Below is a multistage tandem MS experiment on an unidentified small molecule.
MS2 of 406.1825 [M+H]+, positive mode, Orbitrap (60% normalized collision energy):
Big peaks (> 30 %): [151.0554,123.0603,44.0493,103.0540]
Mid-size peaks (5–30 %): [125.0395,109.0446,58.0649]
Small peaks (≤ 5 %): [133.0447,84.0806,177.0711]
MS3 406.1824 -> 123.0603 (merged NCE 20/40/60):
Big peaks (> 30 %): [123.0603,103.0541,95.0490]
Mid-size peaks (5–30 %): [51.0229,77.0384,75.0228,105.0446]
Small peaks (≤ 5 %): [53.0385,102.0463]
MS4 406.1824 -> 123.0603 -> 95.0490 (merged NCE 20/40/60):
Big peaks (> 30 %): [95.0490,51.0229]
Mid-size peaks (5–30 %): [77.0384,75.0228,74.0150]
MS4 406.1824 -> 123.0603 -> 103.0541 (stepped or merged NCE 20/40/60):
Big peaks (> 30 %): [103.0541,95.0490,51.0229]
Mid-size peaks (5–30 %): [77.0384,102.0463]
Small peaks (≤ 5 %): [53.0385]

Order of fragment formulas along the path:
C22H26F2NO4+ -(C14H18FNO4)-> C8H8F+ -(FH)-> C8H7+
Give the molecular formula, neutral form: C22H25F2NO4. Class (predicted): 1-benzopyrans. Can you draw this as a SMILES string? OC(CNCC(O)C1CCc2cc(F)ccc2O1)C1CCc2cc(F)ccc2O1. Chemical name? Levonebivolol.
